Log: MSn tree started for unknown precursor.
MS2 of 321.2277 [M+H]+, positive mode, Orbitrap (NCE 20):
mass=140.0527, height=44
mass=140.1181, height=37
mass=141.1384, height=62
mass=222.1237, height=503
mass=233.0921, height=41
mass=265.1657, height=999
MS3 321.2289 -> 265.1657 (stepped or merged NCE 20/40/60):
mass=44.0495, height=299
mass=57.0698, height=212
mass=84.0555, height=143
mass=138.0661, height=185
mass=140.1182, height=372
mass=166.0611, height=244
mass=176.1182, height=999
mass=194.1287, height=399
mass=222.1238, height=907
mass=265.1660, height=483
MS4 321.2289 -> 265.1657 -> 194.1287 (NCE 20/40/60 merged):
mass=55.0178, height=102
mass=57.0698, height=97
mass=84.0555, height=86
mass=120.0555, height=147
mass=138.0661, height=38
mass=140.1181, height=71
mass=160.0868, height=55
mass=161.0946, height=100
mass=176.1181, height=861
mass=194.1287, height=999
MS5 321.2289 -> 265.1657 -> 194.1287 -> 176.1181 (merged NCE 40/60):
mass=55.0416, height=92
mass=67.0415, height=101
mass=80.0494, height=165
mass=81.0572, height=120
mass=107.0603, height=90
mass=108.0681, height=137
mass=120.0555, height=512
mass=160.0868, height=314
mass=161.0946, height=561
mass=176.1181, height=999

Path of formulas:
C17H29N4O2+ -(C4H8)-> C13H21N4O2+ -(C3H5NO)-> C10H16N3O+ -(H2O)-> C10H14N3+
formula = C17H28N4O2
smiles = CN1CC(C(=O)Nc2cc(C(C)(C)C)nn2C(C)(C)C)CC1=O
